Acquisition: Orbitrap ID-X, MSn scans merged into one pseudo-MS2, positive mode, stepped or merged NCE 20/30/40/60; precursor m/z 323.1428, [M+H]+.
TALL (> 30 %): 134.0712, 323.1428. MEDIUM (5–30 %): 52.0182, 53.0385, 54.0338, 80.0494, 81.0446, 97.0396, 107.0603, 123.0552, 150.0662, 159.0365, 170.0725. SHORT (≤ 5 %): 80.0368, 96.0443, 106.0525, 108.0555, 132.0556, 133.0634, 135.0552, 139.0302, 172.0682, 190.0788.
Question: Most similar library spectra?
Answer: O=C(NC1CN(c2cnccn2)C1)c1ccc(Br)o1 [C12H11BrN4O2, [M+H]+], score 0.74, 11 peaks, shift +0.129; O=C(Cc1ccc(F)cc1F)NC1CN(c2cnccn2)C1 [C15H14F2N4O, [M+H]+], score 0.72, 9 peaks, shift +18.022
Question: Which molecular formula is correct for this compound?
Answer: C14H16F2N6O
Question: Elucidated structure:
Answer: c1(C(=O)N(C)C2CN(c3cnccn3)C2)cn(C)nc1C(F)F
